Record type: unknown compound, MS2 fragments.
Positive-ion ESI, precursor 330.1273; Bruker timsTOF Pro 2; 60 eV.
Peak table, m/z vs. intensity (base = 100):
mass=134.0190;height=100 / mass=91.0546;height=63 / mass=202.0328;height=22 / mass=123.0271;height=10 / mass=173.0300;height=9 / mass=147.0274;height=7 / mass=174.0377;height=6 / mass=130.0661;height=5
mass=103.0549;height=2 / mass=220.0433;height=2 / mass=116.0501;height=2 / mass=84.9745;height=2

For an [M+H]+ ion, the uncharged species has mass 330.1273 - 1.0073 = 329.1200 Da.
Formula: C17H19N3O2S, +0.7 ppm, RDBE 10 (one of 53 candidates at 10 ppm).
Candidate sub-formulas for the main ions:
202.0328 C11H8NOS+, loss of C6H12N2O
174.0377 C10H8NS+, loss of C7H12N2O2
173.0300 C10H7NS+, loss of C7H13N2O2
91.0546 C7H7+, loss of C10H13N3O2S; benzyl/tropylium
It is (3S,4S)-1-(2-benzyl-1,3-thiazole-4-carbonyl)-4-methylpyrrolidine-3-carboxamide, C17H19N3O2S; SMILES string CC1CN(C(=O)c2csc(Cc3ccccc3)n2)CC1C(N)=O.
